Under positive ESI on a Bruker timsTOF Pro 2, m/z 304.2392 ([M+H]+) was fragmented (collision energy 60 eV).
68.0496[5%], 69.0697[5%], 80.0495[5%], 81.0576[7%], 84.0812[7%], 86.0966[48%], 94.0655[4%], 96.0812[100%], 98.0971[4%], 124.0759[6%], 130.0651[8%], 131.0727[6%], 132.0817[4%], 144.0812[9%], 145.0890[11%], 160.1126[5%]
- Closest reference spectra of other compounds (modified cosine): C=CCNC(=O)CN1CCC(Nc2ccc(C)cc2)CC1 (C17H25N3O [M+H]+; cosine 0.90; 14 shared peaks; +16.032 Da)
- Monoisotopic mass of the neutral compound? 303.2311
- Candidate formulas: C15H30FN3O2 (-0.9 ppm), C18H29N3O (+2.8 ppm), C15H33N3OS (-8.3 ppm); 6 CHNOPSFCl formulas within 10 ppm
- Which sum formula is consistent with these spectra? C18H29N3O
- Assigned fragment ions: 145.0890 C10H11N+, 144.0812 C10H10N+, 130.0651 C9H8N+, 96.0812 C6H10N+, 86.0966 C5H12N+
- Marker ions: 84.0812 = tetrahydropyridinium (piperidine type)
- Molecular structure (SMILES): Cc1ccccc1NC1CCN(CC(=O)NCC(C)C)CC1
